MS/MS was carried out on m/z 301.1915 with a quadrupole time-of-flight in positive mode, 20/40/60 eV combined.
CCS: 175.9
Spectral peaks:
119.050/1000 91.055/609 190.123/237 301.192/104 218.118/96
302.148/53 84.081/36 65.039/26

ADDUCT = [M+H-H2O]+
PRECURSOR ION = C18H25N2O2+
FORMULA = C18H26N2O3
RDBE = 7
SMILES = Cc1ccccc1C(=O)NC(C(=O)NCC(O)C1CC1)C(C)C
